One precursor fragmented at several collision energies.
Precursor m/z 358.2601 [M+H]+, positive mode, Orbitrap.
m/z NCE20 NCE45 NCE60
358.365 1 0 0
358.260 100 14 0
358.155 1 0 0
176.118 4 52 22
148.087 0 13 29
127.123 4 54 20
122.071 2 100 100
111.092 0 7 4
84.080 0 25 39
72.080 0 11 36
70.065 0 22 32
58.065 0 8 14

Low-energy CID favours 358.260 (C20H32N5O+), whereas high-energy CID favours 122.071 (C6H8N3+).
Note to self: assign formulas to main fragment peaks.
176.118 C10H14N3+, 148.087 C8H10N3+, 127.123 C7H15N2+, 122.071 C6H8N3+, 84.080 C5H10N+, 72.080 C4H10N+, 70.065 C4H8N+, 58.065 C3H8N+
Molecular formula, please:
C20H31N5O
Predicted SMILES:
CCN1CCN(CC#CCOC2CCN(c3cncc(C)n3)CC2)CC1
